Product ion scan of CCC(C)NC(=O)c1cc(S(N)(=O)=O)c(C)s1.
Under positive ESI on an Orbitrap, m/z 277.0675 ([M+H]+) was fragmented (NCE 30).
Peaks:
m/z 57.070 (0.08)
m/z 97.011 (0.14)
m/z 140.017 (0.04)
m/z 145.040 (0.03)
m/z 156.011 (0.07)
m/z 160.973 (0.19)
m/z 168.023 (0.02)
m/z 177.999 (0.03)
m/z 186.952 (0.06)
m/z 203.979 (1.00)
m/z 221.005 (0.85)
m/z 277.068 (0.08)
